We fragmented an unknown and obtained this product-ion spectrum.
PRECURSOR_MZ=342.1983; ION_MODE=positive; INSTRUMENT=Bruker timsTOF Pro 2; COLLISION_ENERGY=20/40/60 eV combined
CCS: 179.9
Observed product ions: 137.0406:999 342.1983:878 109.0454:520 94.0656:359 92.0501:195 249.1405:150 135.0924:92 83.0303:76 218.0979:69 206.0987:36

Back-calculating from [M+H]+, 342.1983 - 1.0073 yields a neutral mass of 341.1910 Da.
31 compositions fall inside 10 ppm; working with C20H24FN3O (+2.0 ppm; RDBE 10).
My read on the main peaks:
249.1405 C14H18FN2O+, loss of C6H7N
218.0979 C13H13FNO+, loss of C7H12N2
206.0987 C12H13FNO+, loss of C8H12N2
137.0406 C8H6FO+, loss of C12H19N3
109.0454 C7H6F+, loss of C13H19N3O; fluorobenzyl
94.0656 C6H8N+, loss of C14H17FN2O
The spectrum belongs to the C20H24FN3O compound Cc1cc(C(=O)N2CCC(CN(C)Cc3cccnc3)C2)ccc1F.
